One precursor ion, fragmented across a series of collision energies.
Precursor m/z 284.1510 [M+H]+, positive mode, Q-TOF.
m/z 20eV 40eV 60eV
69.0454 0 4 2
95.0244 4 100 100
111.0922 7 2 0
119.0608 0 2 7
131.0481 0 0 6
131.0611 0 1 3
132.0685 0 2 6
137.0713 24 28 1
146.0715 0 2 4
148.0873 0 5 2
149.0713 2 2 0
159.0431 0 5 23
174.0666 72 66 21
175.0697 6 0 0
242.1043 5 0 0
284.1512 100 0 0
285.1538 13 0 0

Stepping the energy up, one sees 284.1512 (C15H18N5O+) lose its lead to 95.0244 (C4H3N2O+).
fragments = 174.0666 C9H8N3O+, 159.0431 C8H5N3O+, 137.0713 C7H9N2O+, 95.0244 C4H3N2O+
formula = C15H17N5O
smiles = CCCn1nccc1C(=O)Nc1nc2ccccc2n1C
name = N-(1-methyl-1H-1,3-benzodiazol-2-yl)-1-propyl-1H-pyrazole-5-carboxamide
